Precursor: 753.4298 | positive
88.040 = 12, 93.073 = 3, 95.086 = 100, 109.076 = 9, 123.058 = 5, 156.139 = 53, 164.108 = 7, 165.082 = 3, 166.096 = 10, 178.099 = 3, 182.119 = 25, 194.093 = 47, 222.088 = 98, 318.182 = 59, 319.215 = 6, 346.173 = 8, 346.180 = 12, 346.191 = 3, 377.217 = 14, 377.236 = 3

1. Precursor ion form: [2M+H]+
2. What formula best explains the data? C19H28N4O4
3. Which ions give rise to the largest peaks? 318.182 C17H24N3O3+; 222.088 C10H12N3O3+; 194.093 C9H12N3O2+; 182.119 C10H16NO2+; 166.096 C8H12N3O+; 156.139 C9H18NO+; 95.086 C7H11+; 88.040 C3H6NO2+
4. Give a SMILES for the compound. CN1C(=O)COC(C(=O)N2CCOCC3(CCCC3)C2)C1c1cnn(C)c1
5. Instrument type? Bruker timsTOF Pro 2
6. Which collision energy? 60 eV
7. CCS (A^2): 277.1
